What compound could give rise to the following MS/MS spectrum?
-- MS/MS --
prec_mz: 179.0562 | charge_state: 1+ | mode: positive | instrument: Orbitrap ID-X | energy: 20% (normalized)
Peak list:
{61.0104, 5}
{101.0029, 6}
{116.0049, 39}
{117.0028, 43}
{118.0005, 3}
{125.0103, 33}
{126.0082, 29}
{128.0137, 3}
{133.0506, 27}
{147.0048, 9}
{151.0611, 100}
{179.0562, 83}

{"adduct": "[M+H]+", "formula": "C7H6N4O2", "groups": "carboxylic acid, pyrazole, pyrimidine", "smiles": "Cn1ncc2c(C(=O)O)ncnc21", "name": "1-METHYL-1H-PYRAZOLO[3,4-D]PYRIMIDINE-4-CARBOXYLIC ACID"}
